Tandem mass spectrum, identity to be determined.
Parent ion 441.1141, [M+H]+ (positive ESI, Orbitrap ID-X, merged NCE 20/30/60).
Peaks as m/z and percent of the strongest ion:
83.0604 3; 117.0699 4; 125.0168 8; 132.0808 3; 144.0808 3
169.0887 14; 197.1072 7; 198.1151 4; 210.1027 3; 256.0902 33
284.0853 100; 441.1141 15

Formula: C22H21ClN4O2S
Smiles: COc1ccc(Cl)cc1NC(=O)CSc1nccc(N2CCc3ccccc3C2)n1
